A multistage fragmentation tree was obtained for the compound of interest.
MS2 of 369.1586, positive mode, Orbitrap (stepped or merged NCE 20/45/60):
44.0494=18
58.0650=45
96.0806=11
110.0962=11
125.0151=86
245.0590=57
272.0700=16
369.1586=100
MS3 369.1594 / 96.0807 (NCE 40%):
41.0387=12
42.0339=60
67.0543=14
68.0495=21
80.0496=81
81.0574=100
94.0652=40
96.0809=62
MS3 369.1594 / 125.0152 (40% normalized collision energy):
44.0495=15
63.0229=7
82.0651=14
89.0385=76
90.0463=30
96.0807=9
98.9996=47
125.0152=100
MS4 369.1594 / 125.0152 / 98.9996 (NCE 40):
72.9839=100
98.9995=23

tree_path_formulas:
C19H22ClN6+, minus C13H12ClN5 gives C6H10N+
C19H22ClN6+, minus C12H16N6 gives C7H6Cl+, minus C2H2 gives C5H4Cl+
Q: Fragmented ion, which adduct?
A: [M+H]+
Q: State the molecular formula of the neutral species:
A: C19H21ClN6
Q: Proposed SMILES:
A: CN1CC2CN(c3ncnc4c3cnn4Cc3cccc(Cl)c3)CC2C1
